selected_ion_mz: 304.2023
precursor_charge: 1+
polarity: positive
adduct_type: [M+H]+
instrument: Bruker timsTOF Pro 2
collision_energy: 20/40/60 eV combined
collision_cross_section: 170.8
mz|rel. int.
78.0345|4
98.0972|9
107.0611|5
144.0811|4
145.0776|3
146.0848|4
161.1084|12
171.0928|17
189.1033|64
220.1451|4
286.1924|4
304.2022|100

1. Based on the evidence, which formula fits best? C17H25N3O2
2. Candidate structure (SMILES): CC1CN(c2ccccn2)CC1C(=O)N(C)CC1(CO)CC1
